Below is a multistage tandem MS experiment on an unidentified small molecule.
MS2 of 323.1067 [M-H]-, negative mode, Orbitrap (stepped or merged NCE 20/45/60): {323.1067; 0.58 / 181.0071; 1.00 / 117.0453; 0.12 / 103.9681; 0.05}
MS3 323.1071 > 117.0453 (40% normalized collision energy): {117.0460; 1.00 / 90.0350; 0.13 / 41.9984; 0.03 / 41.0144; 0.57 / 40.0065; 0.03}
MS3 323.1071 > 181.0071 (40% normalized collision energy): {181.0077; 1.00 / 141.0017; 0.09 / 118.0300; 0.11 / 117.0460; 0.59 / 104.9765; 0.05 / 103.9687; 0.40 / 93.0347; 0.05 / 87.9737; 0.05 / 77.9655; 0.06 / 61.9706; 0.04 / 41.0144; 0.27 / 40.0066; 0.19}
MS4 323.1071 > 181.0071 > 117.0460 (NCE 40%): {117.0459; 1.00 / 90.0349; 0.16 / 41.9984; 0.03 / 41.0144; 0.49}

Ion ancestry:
C15H19N2O4S- -(C8H14O2)-> C7H5N2O2S-
{"formula": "C15H20N2O4S", "smiles": "CC(C)(C)CC(CC(=O)O)NS(=O)(=O)c1ccccc1C#N"}
